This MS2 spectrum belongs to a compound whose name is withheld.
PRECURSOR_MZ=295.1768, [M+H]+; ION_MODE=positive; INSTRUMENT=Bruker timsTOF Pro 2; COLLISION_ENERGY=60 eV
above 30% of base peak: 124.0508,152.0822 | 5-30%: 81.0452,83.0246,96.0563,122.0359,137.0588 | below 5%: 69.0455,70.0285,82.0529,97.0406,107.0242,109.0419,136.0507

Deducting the [M+H]+ adduct from the precursor gives 295.1768 - 1.0073 = 294.1695 Da.
Filtering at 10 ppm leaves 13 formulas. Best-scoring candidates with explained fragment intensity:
C14H22N4O3 +1.1 ppm, 99%
C12H27N2O4P -4.5 ppm, 87%
C12H19FN8 -7.3 ppm, 94%
C14H22F4N2 -8.1 ppm, 81%
C12H19FN8 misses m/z 122.0359; C14H22N4O3 gets it as C5H4N3O+.
We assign C14H22N4O3, which fits the MS/MS peaks best (+1.1 ppm; RDBE = 6).
Explained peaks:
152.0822 C7H10N3O+, loss of C7H13NO2
137.0588 C8H9O2+, loss of C6H14N4O
124.0508 C5H6N3O+, loss of C9H17NO2
122.0359 C5H4N3O+, loss of C9H19NO2
96.0563 C4H6N3+, loss of C10H17NO3
Rough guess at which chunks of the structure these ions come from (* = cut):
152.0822 *C(=O)Nc1cc(CC)nn1C
124.0508 *C(=O)Nc1cc(*)nn1C
122.0359 *C(=O)Nc1cc(*)nn1C
96.0563 *Nc1cc(*)nn1C
Final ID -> CCc1cc(NC(=O)N2CCOC3(CCOC3)C2)n(C)n1 | C14H22N4O3
